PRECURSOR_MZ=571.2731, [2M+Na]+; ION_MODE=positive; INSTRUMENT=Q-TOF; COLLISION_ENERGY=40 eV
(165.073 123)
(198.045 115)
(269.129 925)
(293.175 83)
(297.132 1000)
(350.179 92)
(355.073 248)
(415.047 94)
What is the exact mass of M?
274.1430
Suggest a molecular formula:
C14H18N4O2
